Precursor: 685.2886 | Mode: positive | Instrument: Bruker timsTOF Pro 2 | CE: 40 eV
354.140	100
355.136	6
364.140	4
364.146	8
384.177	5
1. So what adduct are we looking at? [2M+Na]+
2. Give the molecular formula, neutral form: C15H20F3N3O2
